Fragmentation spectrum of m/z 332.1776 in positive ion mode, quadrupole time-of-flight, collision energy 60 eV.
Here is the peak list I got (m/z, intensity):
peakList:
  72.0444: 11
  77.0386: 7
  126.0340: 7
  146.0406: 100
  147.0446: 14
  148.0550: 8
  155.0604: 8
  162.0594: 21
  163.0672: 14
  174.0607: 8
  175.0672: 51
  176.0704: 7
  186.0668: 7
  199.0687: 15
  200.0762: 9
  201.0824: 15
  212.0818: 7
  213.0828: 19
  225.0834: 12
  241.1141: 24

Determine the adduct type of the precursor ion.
[M+H]+
Give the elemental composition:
C18H22FN3O2
Unsaturation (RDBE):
9
Give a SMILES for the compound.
CN(C)C(=O)CC1(O)CCCN(c2nccc3ccc(F)cc23)C1
